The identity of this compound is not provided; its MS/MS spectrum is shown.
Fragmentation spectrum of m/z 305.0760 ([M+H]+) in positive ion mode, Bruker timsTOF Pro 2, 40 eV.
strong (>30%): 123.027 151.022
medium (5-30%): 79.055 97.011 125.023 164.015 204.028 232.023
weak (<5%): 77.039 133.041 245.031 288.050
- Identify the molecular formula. C15H13FN2O2S
- Assigned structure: NC(=O)c1cc(NC(=O)c2sccc2C2CC2)ccc1F
